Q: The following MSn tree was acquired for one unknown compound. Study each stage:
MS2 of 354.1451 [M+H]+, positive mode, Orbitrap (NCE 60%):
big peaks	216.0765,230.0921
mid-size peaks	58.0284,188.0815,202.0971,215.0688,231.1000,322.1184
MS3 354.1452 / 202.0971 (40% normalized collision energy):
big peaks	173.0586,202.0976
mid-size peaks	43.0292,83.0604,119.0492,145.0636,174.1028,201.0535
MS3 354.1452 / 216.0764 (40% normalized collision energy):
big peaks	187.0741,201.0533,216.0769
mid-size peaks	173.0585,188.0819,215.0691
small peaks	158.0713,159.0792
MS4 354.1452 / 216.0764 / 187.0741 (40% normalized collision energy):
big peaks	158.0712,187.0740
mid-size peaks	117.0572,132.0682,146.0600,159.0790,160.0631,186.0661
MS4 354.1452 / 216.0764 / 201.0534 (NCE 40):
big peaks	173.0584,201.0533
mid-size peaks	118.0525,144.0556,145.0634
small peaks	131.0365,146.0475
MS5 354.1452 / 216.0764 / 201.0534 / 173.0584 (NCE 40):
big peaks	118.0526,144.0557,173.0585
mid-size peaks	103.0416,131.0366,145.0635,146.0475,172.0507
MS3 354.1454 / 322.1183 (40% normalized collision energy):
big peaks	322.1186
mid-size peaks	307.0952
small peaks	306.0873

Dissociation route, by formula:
C19H20N3O4+, minus C8H8O3 gives C11H12N3O+
C19H20N3O4+, minus C8H10O2 gives C11H10N3O2+, minus CHO gives C10H9N3O+
C19H20N3O4+, minus C8H10O2 gives C11H10N3O2+, minus CH3 gives C10H7N3O2+, minus CO gives C9H7N3O+
C19H20N3O4+, minus CH4O gives C18H16N3O3+
{"formula": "C19H19N3O4", "smiles": "COc1cccc(Oc2c(C)nc(N)nc2-c2ccc(OC)cc2O)c1"}
